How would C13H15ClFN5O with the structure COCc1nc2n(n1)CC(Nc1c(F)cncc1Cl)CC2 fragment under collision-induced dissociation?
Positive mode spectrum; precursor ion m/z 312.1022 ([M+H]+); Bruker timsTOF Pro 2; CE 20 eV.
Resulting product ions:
M/Z       Abundance label
-----------------------------
122.072   0.03      C6H8N3+
244.100   0.10      C12H11FN5+
245.107   0.06      C12H12FN5+
280.077   1.00      C12H12ClFN5+
312.103   0.19      C13H16ClFN5O+
